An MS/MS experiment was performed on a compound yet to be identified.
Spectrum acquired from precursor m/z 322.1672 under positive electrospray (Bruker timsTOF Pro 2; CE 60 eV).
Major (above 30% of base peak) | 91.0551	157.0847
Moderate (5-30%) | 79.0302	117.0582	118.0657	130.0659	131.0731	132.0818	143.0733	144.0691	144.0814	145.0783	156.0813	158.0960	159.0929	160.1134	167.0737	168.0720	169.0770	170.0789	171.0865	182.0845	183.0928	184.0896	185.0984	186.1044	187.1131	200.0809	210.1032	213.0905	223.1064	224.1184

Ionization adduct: [M+H]+. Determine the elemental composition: C18H19N5O. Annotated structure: CCCc1c(NC(=O)c2cnccn2)cnn1-c1cccc(C)c1. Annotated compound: N-[1-(3-methylphenyl)-5-propyl-1H-pyrazol-4-yl]pyrazine-2-carboxamide.
